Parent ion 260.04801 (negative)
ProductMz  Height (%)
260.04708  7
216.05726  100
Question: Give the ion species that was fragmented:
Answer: [M-H]-
Question: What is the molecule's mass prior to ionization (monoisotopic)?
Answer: 261.0557
Question: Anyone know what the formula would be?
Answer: C14H12ClNO2
Question: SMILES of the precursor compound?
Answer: Cc1c(Cl)cccc1Nc1ccccc1C(=O)O
Question: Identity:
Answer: tolfenamic acid
Question: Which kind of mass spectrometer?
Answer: Orbitrap ID-X
Question: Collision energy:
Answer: NCE 30%
